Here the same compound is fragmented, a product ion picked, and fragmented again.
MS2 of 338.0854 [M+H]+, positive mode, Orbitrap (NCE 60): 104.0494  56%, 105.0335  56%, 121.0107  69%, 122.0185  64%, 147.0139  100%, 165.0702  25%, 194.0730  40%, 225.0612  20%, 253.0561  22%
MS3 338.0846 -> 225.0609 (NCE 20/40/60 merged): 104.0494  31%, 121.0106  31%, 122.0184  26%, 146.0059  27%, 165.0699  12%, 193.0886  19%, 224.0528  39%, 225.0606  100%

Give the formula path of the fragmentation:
C19H16NO3S+ -(C5H5O3)-> C14H11NS+
1. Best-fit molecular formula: C19H15NO3S
2. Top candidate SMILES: O=C1OCCC1Sc1nc(-c2ccccc2)c(-c2ccccc2)o1
